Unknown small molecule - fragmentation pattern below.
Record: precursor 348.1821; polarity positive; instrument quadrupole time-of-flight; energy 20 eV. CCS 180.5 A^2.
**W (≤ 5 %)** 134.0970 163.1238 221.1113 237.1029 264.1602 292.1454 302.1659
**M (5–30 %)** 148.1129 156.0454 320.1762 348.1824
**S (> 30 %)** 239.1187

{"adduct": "[M+H]+", "formula": "C20H21N5O", "smiles": "C(C1CCCN1C(=O)c1cccc2cccnc12)n1cc(C2CC2)nn1", "name": "8-[(2S)-2-[(4-cyclopropyl-1H-1,2,3-triazol-1-yl)methyl]pyrrolidine-1-carbonyl]quinoline"}
